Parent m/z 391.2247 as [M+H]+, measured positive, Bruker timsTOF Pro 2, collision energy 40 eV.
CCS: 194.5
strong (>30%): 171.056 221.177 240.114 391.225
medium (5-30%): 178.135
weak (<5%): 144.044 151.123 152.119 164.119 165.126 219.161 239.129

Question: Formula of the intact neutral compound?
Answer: C22H26N6O
Question: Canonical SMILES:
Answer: c1(-c2ccccc2)n[nH]cc1C(=O)N1CCN(c2cc(C)nc(C(C)C)n2)CC1
